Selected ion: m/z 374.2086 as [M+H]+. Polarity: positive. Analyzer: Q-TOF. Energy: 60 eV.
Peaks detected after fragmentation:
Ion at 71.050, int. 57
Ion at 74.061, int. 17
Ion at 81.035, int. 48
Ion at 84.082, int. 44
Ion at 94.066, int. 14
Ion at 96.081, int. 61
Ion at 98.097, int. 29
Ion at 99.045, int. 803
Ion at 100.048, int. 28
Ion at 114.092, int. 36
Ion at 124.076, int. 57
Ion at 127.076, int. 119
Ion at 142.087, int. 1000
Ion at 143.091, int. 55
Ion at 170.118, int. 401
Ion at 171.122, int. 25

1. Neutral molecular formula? C20H27N3O4
2. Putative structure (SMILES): CCOC(=O)C1CCCN(CC(=O)N2c3ccccc3NC(=O)C2(C)C)C1
